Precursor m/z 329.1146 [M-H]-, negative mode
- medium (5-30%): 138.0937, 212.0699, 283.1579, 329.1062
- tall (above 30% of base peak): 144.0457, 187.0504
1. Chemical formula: C17H18N2O5
2. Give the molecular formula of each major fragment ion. 212.0699 C13H10NO2-; 187.0504 C10H7N2O2-; 144.0457 C9H6NO-
3. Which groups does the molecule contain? carboxylic acid, amide, benzene ring
4. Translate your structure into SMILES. O=C(O)CC1(NC(=O)c2coc(-c3ccccc3)n2)CCOCC1
5. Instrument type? Bruker timsTOF Pro 2
6. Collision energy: 40 eV
7. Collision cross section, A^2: 185.4
